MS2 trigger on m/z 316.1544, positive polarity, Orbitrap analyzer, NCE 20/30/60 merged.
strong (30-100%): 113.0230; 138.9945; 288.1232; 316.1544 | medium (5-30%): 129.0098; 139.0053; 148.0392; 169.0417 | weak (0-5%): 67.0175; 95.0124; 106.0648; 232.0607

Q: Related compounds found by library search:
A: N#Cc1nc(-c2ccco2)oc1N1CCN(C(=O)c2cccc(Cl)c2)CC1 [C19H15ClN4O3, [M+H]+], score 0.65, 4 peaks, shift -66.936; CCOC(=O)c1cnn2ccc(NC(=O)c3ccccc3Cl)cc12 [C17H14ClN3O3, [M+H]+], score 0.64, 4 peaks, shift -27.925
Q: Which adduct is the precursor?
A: [M+H]+
Q: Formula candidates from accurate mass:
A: C9H23FN5O4P (-0.1 ppm), C18H21NO4 (+0.2 ppm), C8H19F2N7O4 (+1.5 ppm), C13H21F4NO3 (+4.3 ppm); 17 CHNOPSFCl formulas within 5 ppm
Q: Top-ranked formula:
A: C18H21NO4
Q: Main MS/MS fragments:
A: 288.1232 C16H18NO4+, 232.0607 C12H10NO4+, 113.0230 C5H5O3+, 106.0648 C7H8N+, 67.0175 C4H3O+
Q: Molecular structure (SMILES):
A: CCCCc1ccc(NC(=O)c2cc(=O)c(OCC)co2)cc1
Q: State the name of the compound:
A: N-(4-butylphenyl)-5-ethoxy-4-oxo-4H-pyran-2-carboxamide
